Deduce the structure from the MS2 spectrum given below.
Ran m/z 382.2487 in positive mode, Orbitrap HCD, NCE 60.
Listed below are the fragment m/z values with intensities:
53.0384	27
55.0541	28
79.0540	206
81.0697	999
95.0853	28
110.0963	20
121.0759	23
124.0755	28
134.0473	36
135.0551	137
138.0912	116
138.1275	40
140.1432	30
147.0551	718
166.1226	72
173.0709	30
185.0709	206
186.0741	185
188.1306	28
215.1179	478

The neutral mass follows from [M+H]+ as 382.2487 - 1.0073 = 381.2414 Da.
Of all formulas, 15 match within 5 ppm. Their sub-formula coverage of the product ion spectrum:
C23H31N3O2 -0.5 ppm, 95%
C16H28FN9O +3.5 ppm, 89%
C20H32FN3O3 -3.5 ppm, 74%
Preferred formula C23H31N3O2 -- -0.5 ppm, RDBE 10, strongest fragment support.
Breaking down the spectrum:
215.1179 C13H15N2O+, loss of C10H17NO
185.0709 C11H9N2O+, loss of C12H23NO
147.0551 C8H7N2O+, loss of C15H25NO
81.0697 C6H9+, loss of C17H23N3O2
79.0540 C6H7+, loss of C17H25N3O2
Likely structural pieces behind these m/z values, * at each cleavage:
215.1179 *C(=O)Nc1ccc(N2CC3CCC2C3)cc1
So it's CC1(C2CC2)CCN(C(=O)C(=O)Nc2ccc(N3CC4CCC3C4)cc2)CC1, which fits C23H31N3O2.
Can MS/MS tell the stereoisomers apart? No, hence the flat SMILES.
